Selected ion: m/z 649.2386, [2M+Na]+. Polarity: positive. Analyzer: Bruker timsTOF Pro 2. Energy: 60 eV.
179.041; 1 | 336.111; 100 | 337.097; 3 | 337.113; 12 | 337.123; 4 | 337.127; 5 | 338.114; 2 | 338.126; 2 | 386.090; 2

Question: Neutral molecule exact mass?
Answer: 313.1238
Question: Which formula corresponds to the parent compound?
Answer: C14H17F2N3O3
